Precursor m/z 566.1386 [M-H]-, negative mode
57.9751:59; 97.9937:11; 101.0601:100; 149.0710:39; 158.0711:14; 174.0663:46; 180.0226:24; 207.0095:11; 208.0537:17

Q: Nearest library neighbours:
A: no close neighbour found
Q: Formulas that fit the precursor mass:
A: C23H29N5O8S2 (+0.2 ppm), C15H33F3N3O12PS (-2.8 ppm), C20H34Cl2F3N5O2S2 (-4.3 ppm); 323 CHNOPSFCl formulas within 5 ppm
Q: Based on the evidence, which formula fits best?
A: C23H29N5O8S2
Q: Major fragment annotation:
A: 101.0601 C5H9O2-, 97.9937 C3H2N2S-, 57.9751 CNS-
Q: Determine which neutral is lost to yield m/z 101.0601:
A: C18H19N5O6S2
Q: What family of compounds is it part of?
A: Organoheterocyclic compounds > Lactams > Beta lactams
Q: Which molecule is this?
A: Cefcapene pivoxil
Q: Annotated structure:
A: CCC=C(C(=O)NC1C(=O)N2C(C(=O)OCOC(=O)C(C)(C)C)=C(COC(N)=O)CSC12)c1csc(N)n1
Q: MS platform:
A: Orbitrap ID-X
Q: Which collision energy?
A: NCE 60%
